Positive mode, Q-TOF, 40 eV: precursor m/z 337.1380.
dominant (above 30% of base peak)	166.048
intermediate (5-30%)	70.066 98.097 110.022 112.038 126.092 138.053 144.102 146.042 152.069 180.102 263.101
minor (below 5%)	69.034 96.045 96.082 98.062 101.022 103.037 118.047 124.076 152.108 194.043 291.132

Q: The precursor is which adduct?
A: [M+H]+
Q: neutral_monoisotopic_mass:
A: 336.1297
Q: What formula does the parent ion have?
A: C14H20F3N2O4+
Q: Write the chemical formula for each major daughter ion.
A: 263.101 C11H14F3N2O2+, 166.048 C6H7F3NO+, 152.069 C6H9F3N+, 144.102 C7H14NO2+, 138.053 C5H7F3N+, 126.092 C7H12NO+, 98.097 C6H12N+, 70.066 C4H8N+
Q: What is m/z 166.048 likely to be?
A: C6H7F3NO+
Q: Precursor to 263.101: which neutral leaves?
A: C3H6O2
Q: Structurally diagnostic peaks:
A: 70.066 = pyrrolinium (proline/pyrrolidine immonium)
Q: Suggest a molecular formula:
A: C14H19F3N2O4
Q: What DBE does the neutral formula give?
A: 5
Q: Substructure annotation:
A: carboxylic acid; amide; lactam; trifluoromethyl
Q: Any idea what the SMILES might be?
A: CC(CN(C(=O)C1CC(=O)N(CC(F)(F)F)C1)C1CC1)C(=O)O
